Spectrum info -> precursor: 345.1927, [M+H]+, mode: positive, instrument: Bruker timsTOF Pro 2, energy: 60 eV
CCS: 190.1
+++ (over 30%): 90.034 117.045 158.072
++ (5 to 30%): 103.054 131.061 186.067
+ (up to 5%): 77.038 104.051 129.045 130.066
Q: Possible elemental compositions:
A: C18H24N4O3 (+1.7 ppm), C10H28N6O5S (+3.6 ppm), C13H30FN2O5P (-6.4 ppm), C11H29FN6OS2 (+7.5 ppm); 43 CHNOPSFCl formulas within 10 ppm
Q: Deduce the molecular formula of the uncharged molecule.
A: C18H24N4O3
Q: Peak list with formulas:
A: 186.067 C10H8N3O+; 158.072 C9H8N3+; 77.038 C6H5+
Q: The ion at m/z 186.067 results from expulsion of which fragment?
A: C8H17NO2
Q: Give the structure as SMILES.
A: Cc1nc(-c2cccc(C(=O)OCC(=O)N(C(C)C)C(C)C)c2)n[nH]1
